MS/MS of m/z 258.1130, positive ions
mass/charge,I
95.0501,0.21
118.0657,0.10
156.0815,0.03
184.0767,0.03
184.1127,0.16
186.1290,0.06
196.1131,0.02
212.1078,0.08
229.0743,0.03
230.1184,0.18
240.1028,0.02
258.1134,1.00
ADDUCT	[M+H]+
FORMULA	C15H15NO3
SMILES	O=C(O)C1CN(C(=O)C2CC23CC3)c2ccccc21
INSTRUMENT	Bruker timsTOF Pro 2
COLLISION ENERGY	20 eV
CCS	155.3
